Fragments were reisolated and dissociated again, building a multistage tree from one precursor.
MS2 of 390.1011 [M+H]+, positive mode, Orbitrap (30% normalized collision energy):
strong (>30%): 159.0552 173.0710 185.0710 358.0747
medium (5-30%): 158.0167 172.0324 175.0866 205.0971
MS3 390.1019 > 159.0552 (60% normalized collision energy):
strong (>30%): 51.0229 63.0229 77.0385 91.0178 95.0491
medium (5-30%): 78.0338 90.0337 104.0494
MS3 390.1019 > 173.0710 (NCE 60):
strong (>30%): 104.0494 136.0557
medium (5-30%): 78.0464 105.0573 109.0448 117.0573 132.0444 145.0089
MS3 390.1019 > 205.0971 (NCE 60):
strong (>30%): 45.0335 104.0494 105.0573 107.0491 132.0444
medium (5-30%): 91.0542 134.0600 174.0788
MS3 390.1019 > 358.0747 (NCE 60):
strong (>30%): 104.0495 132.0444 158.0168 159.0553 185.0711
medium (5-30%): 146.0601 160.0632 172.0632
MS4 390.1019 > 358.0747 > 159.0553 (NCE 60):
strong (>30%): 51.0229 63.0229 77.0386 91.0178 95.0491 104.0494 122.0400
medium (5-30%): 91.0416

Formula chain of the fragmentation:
C19H18ClFN3O3+ -(C10H11ClFNO2)-> C9H7N2O+
C19H18ClFN3O3+ -(C9H9ClFNO2)-> C10H9N2O+
C19H18ClFN3O3+ -(C8H5ClFNO)-> C11H13N2O2+
C19H18ClFN3O3+ -(CH4O)-> C18H14ClFN3O2+ -(C9H7ClFNO)-> C9H7N2O+
Molecular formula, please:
C19H17ClFN3O3
In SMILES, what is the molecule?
C1(=O)C(Nc2ccc3oc(COC)nc3c2)CCN1c1ccc(F)c(Cl)c1
